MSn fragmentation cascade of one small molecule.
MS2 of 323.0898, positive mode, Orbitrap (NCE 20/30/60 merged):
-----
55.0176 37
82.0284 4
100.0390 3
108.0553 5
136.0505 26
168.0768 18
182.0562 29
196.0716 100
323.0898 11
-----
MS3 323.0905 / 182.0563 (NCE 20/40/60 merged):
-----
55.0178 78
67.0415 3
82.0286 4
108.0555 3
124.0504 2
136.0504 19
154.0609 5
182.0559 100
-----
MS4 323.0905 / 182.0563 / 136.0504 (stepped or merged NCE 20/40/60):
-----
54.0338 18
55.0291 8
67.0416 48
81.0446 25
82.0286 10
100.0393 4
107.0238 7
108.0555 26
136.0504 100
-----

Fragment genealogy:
C14H16ClN4O3+, minus C7H8ClN gives C7H8N3O3+, minus CH2O2 gives C6H6N3O+
Precursor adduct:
[M+H]+
Formula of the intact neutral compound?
C14H15ClN4O3
Can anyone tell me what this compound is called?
2-[2-AMINO-4-(METHOXYMETHYL)-6-OXO-1,6-DIHYDROPYRIMIDIN-1-YL]-N-(4-CHLOROPHENYL)ACETAMIDE
What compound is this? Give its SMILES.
COCc1cc(=O)n(CC(=O)Nc2ccc(Cl)cc2)c(N)n1
